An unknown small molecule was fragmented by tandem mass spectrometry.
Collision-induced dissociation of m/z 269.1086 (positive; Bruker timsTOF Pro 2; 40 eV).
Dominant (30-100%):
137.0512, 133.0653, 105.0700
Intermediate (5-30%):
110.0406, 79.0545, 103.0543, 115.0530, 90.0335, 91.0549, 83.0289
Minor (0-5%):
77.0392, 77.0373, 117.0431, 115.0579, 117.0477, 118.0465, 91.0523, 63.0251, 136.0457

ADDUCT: [M+H]+
FORMULA: C16H13FN2O
GROUPS: alcohol; aniline nitrogen; nitrile; benzene ring; aryl fluoride
SMILES: N#Cc1ccc(NC2c3ccccc3CC2O)c(F)c1
